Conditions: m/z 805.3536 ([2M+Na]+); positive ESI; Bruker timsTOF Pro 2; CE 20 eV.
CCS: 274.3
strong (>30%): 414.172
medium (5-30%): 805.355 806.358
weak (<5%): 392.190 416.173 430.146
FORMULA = C21H29NO4S
FRAGMENTS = 414.172 C21H29NNaO4S+
